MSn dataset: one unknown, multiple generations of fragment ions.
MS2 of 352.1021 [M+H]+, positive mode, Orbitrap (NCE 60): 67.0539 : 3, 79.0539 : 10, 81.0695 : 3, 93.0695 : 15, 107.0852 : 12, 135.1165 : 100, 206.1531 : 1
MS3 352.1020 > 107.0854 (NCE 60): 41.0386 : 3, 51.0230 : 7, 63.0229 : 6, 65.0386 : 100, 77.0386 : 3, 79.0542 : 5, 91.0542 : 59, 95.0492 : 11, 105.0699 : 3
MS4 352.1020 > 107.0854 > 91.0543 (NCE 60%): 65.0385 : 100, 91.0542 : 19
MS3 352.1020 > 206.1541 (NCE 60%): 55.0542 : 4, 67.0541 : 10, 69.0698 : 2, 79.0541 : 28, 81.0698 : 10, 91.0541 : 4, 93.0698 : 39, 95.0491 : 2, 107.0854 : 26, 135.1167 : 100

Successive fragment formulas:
C16H23BrN3O+ -(C8H12BrN3O)-> C8H11+ -(CH4)-> C7H7+
C16H23BrN3O+ -(C3H3BrN2)-> C13H20NO+
formula	C16H22BrN3O
smiles	O=C(CCn1cc(Br)cn1)NC12CC3CC(CC(C3)C1)C2
